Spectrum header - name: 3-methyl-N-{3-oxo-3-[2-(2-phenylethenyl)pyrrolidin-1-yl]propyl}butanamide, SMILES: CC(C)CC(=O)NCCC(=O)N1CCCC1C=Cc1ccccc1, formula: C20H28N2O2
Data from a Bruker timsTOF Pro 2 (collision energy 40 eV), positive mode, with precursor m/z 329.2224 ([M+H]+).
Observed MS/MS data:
85.065 40 C5H9O+
91.055 100 C7H7+
114.092 21 C6H12NO+
115.055 64 C9H7+
129.071 92 C10H9+
156.103 34 C8H14NO2+
157.102 74 C12H13+
174.129 35 C12H16N+
